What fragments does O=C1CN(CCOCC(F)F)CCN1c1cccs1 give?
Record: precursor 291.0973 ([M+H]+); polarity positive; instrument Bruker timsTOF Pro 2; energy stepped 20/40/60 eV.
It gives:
intense | 93.0577, 126.0377, 263.1032
moderate | 80.0502, 92.0498, 97.0111, 98.0078, 99.0270, 112.0220, 124.0221, 138.0377, 138.0731, 140.0535, 152.0886, 291.0980
